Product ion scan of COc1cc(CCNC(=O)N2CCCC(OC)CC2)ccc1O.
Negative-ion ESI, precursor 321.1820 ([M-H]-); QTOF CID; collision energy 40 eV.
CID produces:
strong (>30%): 122.0367 [C7H6O2-] 121.0288 [C7H5O2-]
medium (5-30%): 306.1589 [C16H22N2O4-] 134.0369 [C8H6O2-]
weak (<5%): 93.0335 [C6H5O-]
CCS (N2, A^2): 175.3
